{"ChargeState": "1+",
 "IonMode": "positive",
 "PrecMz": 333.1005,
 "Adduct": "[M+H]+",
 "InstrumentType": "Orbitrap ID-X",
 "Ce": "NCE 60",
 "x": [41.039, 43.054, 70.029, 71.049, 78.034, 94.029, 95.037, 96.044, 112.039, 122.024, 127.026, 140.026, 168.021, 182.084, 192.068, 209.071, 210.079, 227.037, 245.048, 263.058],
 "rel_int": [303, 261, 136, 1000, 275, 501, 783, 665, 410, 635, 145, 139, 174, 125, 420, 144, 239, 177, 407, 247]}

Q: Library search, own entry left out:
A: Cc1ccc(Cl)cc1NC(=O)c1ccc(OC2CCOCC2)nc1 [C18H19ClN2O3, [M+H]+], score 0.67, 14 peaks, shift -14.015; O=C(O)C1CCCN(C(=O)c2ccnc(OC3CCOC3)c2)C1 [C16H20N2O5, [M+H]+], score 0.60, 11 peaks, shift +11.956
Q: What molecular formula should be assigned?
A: C17H17ClN2O3
Q: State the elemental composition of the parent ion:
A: C17H18ClN2O3+
Q: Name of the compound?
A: N-(5-chloro-2-methylphenyl)-2-(oxolan-3-yloxy)pyridine-4-carboxamide
Q: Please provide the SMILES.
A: Cc1ccc(Cl)cc1NC(=O)c1ccnc(OC2CCOC2)c1
